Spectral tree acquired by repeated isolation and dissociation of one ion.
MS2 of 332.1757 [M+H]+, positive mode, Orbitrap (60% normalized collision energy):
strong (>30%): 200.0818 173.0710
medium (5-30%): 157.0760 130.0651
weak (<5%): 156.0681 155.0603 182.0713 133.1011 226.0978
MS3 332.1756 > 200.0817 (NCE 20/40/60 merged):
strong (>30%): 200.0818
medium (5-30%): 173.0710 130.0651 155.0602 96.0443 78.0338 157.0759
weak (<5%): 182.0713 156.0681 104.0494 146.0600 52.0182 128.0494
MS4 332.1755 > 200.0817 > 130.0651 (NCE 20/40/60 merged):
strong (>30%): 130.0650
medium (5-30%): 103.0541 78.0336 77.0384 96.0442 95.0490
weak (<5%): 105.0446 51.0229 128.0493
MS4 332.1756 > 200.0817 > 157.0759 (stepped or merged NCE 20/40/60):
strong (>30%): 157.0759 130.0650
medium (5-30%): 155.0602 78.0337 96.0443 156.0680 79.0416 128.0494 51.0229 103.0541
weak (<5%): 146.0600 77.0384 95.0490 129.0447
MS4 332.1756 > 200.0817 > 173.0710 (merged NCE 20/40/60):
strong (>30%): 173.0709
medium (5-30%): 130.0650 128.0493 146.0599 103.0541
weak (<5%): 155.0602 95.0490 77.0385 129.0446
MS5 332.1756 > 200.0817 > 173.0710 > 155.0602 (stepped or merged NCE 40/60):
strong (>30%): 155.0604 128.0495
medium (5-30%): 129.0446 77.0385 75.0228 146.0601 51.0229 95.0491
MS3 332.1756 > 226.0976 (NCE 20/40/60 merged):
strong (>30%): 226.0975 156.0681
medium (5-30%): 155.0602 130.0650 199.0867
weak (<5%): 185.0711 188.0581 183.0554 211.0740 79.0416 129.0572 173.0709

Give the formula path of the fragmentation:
C21H22N3O+ -(C10H12)-> C11H10N3O+ -(C2H2N2O)-> C9H8N+
C21H22N3O+ -(C10H12)-> C11H10N3O+ -(CHNO)-> C10H9N2+
C21H22N3O+ -(C10H12)-> C11H10N3O+ -(CHN)-> C10H9N2O+ -(H2O)-> C10H7N2+
C21H22N3O+ -(C8H10)-> C13H12N3O+
Question: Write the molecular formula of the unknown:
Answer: C21H21N3O
Question: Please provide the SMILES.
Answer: Cc1ccc(C(C)NC(=O)c2ccc(-c3cccnc3)nc2)c(C)c1
